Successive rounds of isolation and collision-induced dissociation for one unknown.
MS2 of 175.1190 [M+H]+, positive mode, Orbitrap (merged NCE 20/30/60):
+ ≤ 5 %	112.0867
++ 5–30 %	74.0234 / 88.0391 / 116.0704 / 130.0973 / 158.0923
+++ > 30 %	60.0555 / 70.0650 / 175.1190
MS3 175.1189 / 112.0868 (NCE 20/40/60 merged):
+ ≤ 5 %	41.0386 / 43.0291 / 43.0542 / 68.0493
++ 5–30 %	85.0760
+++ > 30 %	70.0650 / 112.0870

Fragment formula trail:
C6H15N4O2+, minus CH5NO2 gives C5H10N3+
What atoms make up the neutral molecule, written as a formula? C6H14N4O2
Is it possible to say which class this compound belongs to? Amino acids, peptides, and analogues
NP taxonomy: Amino acids and Peptides; Small peptides; Aminoacids
Best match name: Arginine
Connectivity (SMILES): NC(N)=NCCCC(N)C(=O)O
